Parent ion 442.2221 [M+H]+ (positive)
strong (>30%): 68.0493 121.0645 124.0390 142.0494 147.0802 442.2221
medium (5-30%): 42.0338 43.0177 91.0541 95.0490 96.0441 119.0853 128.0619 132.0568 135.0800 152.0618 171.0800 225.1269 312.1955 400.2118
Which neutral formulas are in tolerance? C21H35F4NS2 (+0.3 ppm), C25H31NO6 (-0.7 ppm), C20H34F3NO4S (-2.8 ppm), C22H32FNO7 (-3.3 ppm), C19H32F4N3O2P (-4.5 ppm); 53 CHNOPSFCl formulas within 5 ppm
What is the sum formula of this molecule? C25H31NO6
What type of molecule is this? Pregnane steroids
Structure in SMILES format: CC(=O)OCC(=O)C12N=C(C)OC1CC1C3CCC4=CC(=O)C=CC4(C)C3C(O)CC12C
Title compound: Deflazacort
Instrument: Orbitrap ID-X, MSn scans merged into one pseudo-MS2
Which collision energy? stepped or merged NCE 15/20/40/45/60
